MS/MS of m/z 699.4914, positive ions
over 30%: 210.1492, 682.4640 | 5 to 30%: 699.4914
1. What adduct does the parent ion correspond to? [M+NH4]+
2. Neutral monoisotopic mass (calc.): 681.4564
3. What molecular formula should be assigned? C36H63N3O9
4. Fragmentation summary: 682.4640 C36H64N3O9+
5. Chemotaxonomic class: Depsipeptides
6. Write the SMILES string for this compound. CCC(C)C1C(=O)OC(C(C)C)C(=O)N(C)C(C(C)CC)C(=O)OC(C(C)C)C(=O)N(C)C(C(C)CC)C(=O)OC(C(C)C)C(=O)N1C
7. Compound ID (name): Enniatin A
8. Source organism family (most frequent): Nectriaceae
9. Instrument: Orbitrap ID-X
10. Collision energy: NCE 15
